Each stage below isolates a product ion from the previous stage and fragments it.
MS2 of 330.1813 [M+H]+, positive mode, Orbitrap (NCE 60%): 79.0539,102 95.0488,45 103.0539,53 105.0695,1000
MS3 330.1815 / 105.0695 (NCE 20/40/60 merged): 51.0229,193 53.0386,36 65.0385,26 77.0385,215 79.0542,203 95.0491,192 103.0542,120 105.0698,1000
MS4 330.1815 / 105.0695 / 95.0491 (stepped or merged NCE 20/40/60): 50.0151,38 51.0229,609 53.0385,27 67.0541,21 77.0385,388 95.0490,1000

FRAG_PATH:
C18H24N3O3+, minus C10H15N3O3 gives C8H9+
Question: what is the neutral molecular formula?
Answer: C18H23N3O3
Question: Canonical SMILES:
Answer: Cc1ccccc1CNC1CC(Cn2cc(C(=O)O)cn2)CC1O
